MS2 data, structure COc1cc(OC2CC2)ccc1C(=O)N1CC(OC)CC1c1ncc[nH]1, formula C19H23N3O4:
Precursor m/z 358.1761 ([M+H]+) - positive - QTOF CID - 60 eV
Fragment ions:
#	Ion m/z	Abund	Annotation
1	151.0402	1.00	C8H7O3+
2	103.0551	0.42	C8H7+
3	108.0216	0.13
4	105.0707	0.12	C8H9+
5	135.0808	0.12	C9H11O+
6	77.0397	0.11	C6H5+
7	149.0605	0.10	C9H9O2+
8	191.0709	0.10	C11H11O3+
9	91.0550	0.10	C7H7+
10	119.0614	0.09	C7H7N2+
11	163.0764	0.08	C10H11O2+
12	131.0502	0.07	C9H7O+
Collision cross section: 188.5
